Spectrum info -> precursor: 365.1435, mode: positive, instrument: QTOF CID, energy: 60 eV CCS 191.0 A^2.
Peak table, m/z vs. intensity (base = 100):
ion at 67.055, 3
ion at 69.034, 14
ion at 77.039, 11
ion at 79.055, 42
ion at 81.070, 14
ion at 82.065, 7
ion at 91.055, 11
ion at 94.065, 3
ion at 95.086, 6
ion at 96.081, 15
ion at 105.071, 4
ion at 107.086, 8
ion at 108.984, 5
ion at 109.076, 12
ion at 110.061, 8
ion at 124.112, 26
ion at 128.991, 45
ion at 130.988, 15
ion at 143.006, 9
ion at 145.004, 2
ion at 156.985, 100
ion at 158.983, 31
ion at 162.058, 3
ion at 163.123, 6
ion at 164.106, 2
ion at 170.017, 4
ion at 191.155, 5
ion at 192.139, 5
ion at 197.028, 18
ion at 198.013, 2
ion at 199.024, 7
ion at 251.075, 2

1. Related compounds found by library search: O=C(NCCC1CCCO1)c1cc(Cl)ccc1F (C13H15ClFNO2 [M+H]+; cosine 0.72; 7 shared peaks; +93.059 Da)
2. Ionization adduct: [M+H]+
3. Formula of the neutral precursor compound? C19H22ClFN2O2
4. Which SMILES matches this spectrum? O=C(NCC1CC2(CCC2)CN1C(=O)C1CC1)c1ccc(F)c(Cl)c1
